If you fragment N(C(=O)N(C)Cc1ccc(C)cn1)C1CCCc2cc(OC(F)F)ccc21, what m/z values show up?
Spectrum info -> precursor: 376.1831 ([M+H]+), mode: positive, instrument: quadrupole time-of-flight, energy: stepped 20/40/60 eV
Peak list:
m/z,intensità
77.039,31
79.055,29
106.066,446
107.061,37
128.062,26
129.070,75
137.108,1000
147.081,172
149.077,26
157.067,21
180.114,43
197.078,466
